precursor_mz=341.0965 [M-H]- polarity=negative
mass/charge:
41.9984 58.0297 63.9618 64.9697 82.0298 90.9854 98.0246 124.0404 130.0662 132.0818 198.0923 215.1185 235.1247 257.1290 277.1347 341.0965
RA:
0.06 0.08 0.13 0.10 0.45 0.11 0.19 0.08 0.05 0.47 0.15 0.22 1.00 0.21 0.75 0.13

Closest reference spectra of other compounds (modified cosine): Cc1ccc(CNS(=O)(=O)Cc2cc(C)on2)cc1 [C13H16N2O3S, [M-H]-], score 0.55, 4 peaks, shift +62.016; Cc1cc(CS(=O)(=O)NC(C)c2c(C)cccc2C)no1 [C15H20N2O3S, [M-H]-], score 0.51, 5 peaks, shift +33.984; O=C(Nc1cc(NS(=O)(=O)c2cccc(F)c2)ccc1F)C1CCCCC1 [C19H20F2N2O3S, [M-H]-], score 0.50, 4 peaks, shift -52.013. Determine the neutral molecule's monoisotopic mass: 342.1050. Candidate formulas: C17H20ClFO4 (+1.1 ppm), C26H14O (-2.0 ppm), C13H19ClN6OS (+2.4 ppm), C15H19FN2O4S (-3.4 ppm), C13H18F4N2O2S (+3.7 ppm); 46 CHNOPSFCl formulas within 5 ppm. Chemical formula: C15H19FN2O4S. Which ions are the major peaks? 277.1347 C15H18FN2O2-; 235.1247 C13H16FN2O-; 215.1185 C13H15N2O-; 132.0818 C9H10N-; 82.0298 C4H4NO-. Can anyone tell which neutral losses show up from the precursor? O2S (sulfur dioxide) to 277.1347. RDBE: 7. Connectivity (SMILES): CC(=O)NCC(=O)N1CCC(c2ccccc2F)S(=O)(=O)CC1. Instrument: Orbitrap ID-X, MSn scans merged into one pseudo-MS2. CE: merged NCE 15/20/40/60.
